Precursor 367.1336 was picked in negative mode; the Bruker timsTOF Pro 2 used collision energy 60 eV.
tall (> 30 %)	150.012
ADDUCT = [M-H]-
CANDIDATE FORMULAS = C20H21ClN4O (+1.3 ppm), C16H25N4O2PS (-7.4 ppm), C13H25F4O5P (+9.0 ppm); 100 CHNOPSFCl formulas within 10 ppm
FORMULA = C20H21ClN4O
SMILES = c1ccc(CN2CCC(NC(=O)c3[nH]c4ccccc4c3Cl)CC2)nc1
